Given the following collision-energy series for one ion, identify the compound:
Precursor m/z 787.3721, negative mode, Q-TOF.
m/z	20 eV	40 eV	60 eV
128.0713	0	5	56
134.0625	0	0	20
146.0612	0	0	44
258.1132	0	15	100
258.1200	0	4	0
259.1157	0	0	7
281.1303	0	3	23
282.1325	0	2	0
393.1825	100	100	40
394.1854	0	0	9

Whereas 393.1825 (C23H25N2O4-) is the most intense fragment under gentle conditions, 258.1132 (C15H16NO3-) prevails under harsh ones.
Ion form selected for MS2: [2M-H]-
What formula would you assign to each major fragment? 393.1825 C23H25N2O4-; 281.1303 C17H17N2O2-; 258.1132 C15H16NO3-; 146.0612 C9H8NO-; 134.0625 C8H8NO-; 128.0713 C6H10NO2-
Give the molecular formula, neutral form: C23H26N2O4
Canonical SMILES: Cc1ccc(C(=O)NC(CC(=O)NC2(CC(=O)O)CCC2)c2ccccc2)cc1
